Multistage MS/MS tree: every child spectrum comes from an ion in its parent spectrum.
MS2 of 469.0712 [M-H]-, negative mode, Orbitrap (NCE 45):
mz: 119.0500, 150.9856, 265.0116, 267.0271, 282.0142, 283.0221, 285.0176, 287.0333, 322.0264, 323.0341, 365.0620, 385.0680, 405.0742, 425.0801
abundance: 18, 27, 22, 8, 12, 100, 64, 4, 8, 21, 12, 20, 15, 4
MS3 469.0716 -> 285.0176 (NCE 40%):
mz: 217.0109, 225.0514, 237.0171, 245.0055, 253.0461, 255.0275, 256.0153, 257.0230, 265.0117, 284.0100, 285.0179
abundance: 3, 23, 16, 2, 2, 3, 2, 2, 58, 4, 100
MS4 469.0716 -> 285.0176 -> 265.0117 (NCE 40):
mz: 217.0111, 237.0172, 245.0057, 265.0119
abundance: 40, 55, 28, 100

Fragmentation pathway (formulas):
C25H16F3O4S- -(C6H10F2O4)-> C19H6FS- -(FH)-> C19H5S-
formula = C25H17F3O4S
smiles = CC(F)(F)c1cc(F)ccc1-c1sc2cc(O)ccc2c1Oc1ccc(C=CC(=O)O)cc1
